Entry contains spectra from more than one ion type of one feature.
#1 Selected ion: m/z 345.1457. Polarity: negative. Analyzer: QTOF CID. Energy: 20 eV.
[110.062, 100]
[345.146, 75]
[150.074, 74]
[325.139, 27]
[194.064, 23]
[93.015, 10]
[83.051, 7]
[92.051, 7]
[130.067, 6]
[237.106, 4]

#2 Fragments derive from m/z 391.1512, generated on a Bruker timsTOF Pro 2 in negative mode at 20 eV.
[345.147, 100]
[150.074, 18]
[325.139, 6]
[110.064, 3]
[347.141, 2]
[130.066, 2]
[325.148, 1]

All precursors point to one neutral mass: 346.1530 from 345.1457 as [M-H]-; 346.1530 from 391.1512 as [M+HCOO]-.
Question: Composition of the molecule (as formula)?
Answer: C16H24F2N2O2S
Question: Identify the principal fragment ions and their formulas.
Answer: from the [M+HCOO]- precursor, 345.147 C16H23F2N2O2S-; 325.139 C16H22FN2O2S-; 150.074 C6H10F2NO-
Question: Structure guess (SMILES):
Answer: CC(C)CC(NC(=O)N1CCOC(C)(C(F)F)C1)c1cccs1
